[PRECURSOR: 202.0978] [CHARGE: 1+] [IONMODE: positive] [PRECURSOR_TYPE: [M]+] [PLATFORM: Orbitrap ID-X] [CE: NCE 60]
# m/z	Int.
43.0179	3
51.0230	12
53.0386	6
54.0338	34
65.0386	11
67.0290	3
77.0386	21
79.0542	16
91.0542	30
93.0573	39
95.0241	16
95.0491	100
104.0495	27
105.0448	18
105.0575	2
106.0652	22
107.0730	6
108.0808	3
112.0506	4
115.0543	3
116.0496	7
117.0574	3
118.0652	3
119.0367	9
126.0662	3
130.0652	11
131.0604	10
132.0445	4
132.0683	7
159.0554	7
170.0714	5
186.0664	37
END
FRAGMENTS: 186.0664 C10H8N3O+; 170.0714 C10H8N3+; 126.0662 C5H8N3O+; 112.0506 C4H6N3O+; 95.0241 C4H3N2O+; 79.0542 C6H7+; 77.0386 C6H5+
FORMULA: C11H12N3O+
CLASS: Diazines / Pyridazines and derivatives
SMILES: COc1cc(N)cn[n+]1-c1ccccc1
NAME: amezinium
